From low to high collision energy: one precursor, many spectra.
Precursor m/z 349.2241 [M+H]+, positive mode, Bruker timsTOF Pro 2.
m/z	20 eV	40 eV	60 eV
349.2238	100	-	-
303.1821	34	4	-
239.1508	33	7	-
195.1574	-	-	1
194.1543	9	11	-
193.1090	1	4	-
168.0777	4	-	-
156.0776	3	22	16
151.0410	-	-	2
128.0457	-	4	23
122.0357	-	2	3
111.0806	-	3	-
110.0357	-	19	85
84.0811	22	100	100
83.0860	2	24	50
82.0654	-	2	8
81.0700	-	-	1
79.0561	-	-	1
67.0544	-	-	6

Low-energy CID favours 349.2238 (C18H29N4O3+), whereas high-energy CID favours 84.0811 (C5H10N+).
FRAGMENTS: 303.1821 C16H23N4O2+, 239.1508 C11H19N4O2+, 194.1543 C12H20NO+, 156.0776 C6H10N3O2+, 128.0457 C4H6N3O2+, 110.0357 C4H4N3O+, 84.0811 C5H10N+, 83.0860 C6H11+
FORMULA: C18H28N4O3
SMILES: CCOC(=O)c1c[nH]n(C2CCN(C(=O)CC3CCCC3)CC2)c1=N
NAME: ethyl 2-[1-(2-cyclopentylacetyl)piperidin-4-yl]-3-imino-2,3-dihydro-1H-pyrazole-4-carboxylate
